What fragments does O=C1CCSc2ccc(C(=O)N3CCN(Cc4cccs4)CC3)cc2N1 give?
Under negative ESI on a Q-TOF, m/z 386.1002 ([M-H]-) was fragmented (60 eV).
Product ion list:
strong (>30%): 260.051 [C12H10N3O2S-]
medium (5-30%): 163.013 218.015 [C10H6N2O2S-]
weak (<5%): 217.010 358.067 [C17H16N3O2S2-]
